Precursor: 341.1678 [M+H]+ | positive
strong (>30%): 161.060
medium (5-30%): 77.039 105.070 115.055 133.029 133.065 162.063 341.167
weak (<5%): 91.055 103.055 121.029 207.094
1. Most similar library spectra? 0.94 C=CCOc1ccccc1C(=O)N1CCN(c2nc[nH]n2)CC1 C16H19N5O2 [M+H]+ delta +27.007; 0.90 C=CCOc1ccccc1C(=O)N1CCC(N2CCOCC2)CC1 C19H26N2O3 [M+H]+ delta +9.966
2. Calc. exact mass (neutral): 340.1598
3. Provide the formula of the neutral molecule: C17H22F2N2O3
4. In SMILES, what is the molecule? C=CCOc1ccccc1C(=O)N1CCN(CC(F)(F)CO)CC1
5. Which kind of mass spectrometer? Bruker timsTOF Pro 2
6. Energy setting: 20/40/60 eV combined
7. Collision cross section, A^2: 178.4
